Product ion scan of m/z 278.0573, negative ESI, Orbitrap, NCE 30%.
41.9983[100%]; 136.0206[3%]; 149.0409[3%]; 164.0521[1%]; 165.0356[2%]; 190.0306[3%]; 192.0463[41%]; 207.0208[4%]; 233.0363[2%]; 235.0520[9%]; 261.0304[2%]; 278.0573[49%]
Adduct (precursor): [M-H]-. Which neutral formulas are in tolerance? C9H15Cl2N5O (-2.8 ppm), C12H13ClF3NO (+2.9 ppm), C12H10FN3O4 (-3.4 ppm), C10H10ClN7O (+3.7 ppm); 16 CHNOPSFCl formulas within 5 ppm. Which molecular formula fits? C12H10FN3O4. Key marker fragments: 41.9983 = cyanate. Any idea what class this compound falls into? Azolidines / Imidazolidines. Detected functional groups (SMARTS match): amide, imide, urea, benzene ring, aryl fluoride. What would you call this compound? Fidarestat. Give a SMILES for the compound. NC(=O)C1CC2(NC(=O)NC2=O)c2cc(F)ccc2O1.
